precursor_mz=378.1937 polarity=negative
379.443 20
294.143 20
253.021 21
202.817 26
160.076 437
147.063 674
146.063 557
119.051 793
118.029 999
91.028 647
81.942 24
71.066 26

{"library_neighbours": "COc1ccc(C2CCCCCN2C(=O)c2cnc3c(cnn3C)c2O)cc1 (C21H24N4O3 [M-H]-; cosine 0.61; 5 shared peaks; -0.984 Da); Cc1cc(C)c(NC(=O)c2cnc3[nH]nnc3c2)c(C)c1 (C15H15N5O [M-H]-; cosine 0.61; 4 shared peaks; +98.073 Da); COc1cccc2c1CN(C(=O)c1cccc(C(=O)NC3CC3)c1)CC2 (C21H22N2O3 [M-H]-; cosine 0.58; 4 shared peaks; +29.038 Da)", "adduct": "[M-H]-", "formula": "C21H25N5O2", "fragments": "160.076 C10H10NO-, 146.063 C9H8NO-, 119.051 C8H7O-", "smiles": "COc1ccc(C2CCCCCN2C(=O)Nc2ccc3nc(C)nn3c2)cc1", "instrument": "Bruker timsTOF Pro 2", "collision_energy": "60 eV", "ccs": "221.6"}
